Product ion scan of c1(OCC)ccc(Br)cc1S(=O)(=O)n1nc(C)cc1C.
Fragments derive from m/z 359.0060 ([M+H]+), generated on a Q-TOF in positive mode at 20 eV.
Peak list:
| m/z | rel. int. | ion |
|---|---|---|
| 97.076 | 32 | C5H9N2+ |
| 138.014 | 37 | C7H6OS+ |
| 190.915 | 28 | C5H4BrOS+ |
| 218.911 | 999 | C6H4BrO2S+ |
| 262.938 | 127 | C8H8BrO3S+ |
| 359.006 | 416 | C13H16BrN2O3S+ |
CCS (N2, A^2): 165.3
